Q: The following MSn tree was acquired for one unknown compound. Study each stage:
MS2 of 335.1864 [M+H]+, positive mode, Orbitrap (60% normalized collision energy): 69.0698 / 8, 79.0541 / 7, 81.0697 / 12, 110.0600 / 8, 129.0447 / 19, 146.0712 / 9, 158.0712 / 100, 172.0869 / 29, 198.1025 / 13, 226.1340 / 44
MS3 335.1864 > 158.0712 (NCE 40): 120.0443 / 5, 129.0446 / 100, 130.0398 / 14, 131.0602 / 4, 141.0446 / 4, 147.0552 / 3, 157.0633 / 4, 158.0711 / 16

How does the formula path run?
C20H23N4O+ -(C11H15NO)-> C9H8N3+
Formula: C20H22N4O
Smiles: Cc1cccnc1OCC1CCN(c2ncnc3ccccc23)CC1
